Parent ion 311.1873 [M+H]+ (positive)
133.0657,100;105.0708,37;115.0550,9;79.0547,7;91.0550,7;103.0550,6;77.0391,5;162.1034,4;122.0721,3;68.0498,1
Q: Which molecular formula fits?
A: C18H22N4O
Q: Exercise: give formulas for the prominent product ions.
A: 162.1034 C9H12N3+; 133.0657 C9H9O+; 115.0550 C9H7+; 105.0708 C8H9+; 103.0550 C8H7+; 91.0550 C7H7+; 79.0547 C6H7+; 77.0391 C6H5+
Q: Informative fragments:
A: 91.0550 = benzyl/tropylium, 77.0391 = phenyl
Q: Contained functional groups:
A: amide, benzene ring
Q: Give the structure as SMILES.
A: CCc1ccccc1C(=O)NCc1nnc(C2CC2)n1C1CC1
Q: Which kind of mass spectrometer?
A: Bruker timsTOF Pro 2
Q: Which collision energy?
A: 40 eV
Q: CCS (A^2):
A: 179.1
